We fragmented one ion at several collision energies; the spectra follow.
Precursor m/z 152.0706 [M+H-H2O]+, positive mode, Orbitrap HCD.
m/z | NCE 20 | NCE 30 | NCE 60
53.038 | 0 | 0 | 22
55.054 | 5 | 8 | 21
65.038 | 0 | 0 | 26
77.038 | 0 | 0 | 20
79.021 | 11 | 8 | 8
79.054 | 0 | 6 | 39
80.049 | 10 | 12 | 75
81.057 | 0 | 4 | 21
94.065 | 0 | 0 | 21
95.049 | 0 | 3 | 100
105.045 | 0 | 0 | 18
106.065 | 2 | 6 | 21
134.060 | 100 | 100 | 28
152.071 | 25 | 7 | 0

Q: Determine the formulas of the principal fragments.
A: 134.060 C8H8NO+, 106.065 C7H8N+, 94.065 C6H8N+, 81.057 C5H7N+, 80.049 C5H6N+
Q: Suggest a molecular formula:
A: C8H11NO3
Q: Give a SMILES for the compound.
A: Cc1ncc(CO)c(CO)c1O
Q: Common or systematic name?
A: pyridoxine
